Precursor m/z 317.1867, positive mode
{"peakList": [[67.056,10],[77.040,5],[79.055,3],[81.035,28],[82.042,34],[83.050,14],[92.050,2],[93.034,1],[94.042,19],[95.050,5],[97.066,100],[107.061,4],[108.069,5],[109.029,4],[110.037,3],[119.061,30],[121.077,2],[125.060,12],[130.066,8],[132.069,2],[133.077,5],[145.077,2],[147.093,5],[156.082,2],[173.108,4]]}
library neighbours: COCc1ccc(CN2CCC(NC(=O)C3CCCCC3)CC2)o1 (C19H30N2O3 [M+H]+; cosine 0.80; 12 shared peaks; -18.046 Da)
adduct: [M+H]+
neutral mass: 316.1787
candidate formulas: C18H24N2O3 (+2.3 ppm), C8H25FN8O2S (-3.5 ppm), C8H22F2N8O3 (+3.6 ppm), C13H25ClN6O (+5.0 ppm), C13H24F4N2O2 (+6.4 ppm); 24 CHNOPSFCl formulas within 10 ppm
formula: C18H24N2O3
diagnostic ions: 77.040 = phenyl
groups: alcohol; methoxy; aniline nitrogen; benzene ring; piperidine; furan
name: 1-[2-({[5-(methoxymethyl)furan-2-yl]methyl}amino)phenyl]piperidin-4-ol
smiles: COCc1ccc(CNc2ccccc2N2CCC(O)CC2)o1
instrument: Bruker timsTOF Pro 2
collision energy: 60 eV
ccs: 168.2
